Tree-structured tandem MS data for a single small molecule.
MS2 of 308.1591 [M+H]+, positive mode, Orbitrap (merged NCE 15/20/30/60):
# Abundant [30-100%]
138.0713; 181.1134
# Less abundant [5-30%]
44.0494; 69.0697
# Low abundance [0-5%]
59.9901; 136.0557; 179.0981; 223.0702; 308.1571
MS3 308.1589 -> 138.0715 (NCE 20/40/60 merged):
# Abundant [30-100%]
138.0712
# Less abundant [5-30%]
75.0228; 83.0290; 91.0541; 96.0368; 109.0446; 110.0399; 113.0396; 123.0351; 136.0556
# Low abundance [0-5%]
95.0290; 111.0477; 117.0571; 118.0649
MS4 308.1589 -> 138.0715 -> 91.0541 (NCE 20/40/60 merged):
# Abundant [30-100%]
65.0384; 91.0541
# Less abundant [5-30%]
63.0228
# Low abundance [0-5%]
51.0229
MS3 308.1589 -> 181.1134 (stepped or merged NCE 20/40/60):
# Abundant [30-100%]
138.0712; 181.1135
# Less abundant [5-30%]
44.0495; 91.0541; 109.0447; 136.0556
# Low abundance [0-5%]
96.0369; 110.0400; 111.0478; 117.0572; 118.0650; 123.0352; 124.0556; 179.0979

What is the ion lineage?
C16H23FN3S+ -(C8H14N2S)-> C8H9FN+ -(CH2FN)-> C7H7+
C16H23FN3S+ -(C6H9NS)-> C10H14FN2+
FORMULA	C16H22FN3S
SMILES	Fc1ccc(N2CCN(C(=S)NC3CCCC3)CC2)cc1
NAME	N-cyclopentyl-4-(4-fluorophenyl)piperazine-1-carbothioamide
